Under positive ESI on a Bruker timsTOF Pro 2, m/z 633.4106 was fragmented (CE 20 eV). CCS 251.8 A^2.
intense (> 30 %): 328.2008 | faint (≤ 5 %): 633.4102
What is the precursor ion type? [2M+Na]+
Elemental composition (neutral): C17H27N3O2
Calculated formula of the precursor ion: C34H54N6NaO4+
